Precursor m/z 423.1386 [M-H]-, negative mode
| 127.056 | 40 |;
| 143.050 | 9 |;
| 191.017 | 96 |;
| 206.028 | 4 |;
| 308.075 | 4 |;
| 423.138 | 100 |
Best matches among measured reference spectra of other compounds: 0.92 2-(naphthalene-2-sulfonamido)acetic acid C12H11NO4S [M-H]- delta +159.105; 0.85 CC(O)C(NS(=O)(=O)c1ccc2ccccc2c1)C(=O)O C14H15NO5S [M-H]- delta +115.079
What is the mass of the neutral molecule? 424.1457
Neutral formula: C23H24N2O4S
PRECURSOR_FORMULA: C23H23N2O4S-
Peak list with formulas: 308.075 C18H14NO2S-, 206.028 C10H8NO2S-, 191.017 C10H7O2S-, 143.050 C10H7O-, 127.056 C10H7-
The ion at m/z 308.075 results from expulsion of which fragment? C5H9NO2
Q: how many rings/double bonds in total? 13
Please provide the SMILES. O=C(C(Cc1ccccc1)NS(=O)(=O)c1ccc2ccccc2c1)N1CCOCC1
MS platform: Bruker timsTOF Pro 2
Which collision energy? stepped 20/40/60 eV
Collision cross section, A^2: 199.3
